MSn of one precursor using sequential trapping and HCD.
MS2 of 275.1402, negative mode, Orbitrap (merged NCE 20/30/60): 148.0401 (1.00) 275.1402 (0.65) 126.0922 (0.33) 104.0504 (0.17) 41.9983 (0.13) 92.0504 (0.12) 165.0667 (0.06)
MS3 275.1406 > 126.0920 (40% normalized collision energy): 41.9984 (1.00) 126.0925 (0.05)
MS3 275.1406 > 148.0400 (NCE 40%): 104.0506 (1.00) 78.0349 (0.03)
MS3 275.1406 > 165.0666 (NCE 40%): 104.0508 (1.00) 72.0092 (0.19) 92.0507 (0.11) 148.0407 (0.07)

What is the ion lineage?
C15H19N2O3- -(C8H7NO2)-> C7H12NO-
C15H19N2O3- -(C7H13NO)-> C8H6NO2-
C15H19N2O3- -(C7H10O)-> C8H9N2O2-
adduct: [M-H]-
formula: C15H20N2O3
smiles: O=C(NC(Cc1ccccn1)C(=O)O)C1CCCCC1
